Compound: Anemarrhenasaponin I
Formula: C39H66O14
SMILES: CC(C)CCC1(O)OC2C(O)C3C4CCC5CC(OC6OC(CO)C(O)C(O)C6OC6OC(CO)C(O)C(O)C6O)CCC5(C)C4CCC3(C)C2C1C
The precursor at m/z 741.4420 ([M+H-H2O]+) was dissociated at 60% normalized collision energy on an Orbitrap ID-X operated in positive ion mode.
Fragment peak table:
61.028 (37, C2H5O2+), 69.033 (43, C4H5O+), 81.070 (65, C6H9+), 85.028 (100, C4H5O2+), 97.028 (54, C5H5O2+), 143.085 (46, C11H11+), 145.101 (27, C11H13+), 157.101 (27, C12H13+), 159.117 (25, C12H15+), 253.194 (28, C19H25+)
